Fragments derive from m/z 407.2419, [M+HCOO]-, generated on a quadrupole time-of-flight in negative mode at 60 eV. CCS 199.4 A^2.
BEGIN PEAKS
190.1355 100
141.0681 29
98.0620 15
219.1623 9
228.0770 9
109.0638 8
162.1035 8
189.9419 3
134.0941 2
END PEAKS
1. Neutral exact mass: 362.2430
2. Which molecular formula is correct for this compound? C18H30N6O2
3. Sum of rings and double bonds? 7
4. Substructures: amide, urea, piperidine
5. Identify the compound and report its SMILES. CCCC(NC(N)=O)C(=O)N1CCCC(c2nnc3n2CCCCC3)C1
6. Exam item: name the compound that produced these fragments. [(2R)-1-oxo-1-(3-{5H,6H,7H,8H,9H-[1,2,4]triazolo[4,3-a]azepin-3-yl}piperidin-1-yl)pentan-2-yl]urea
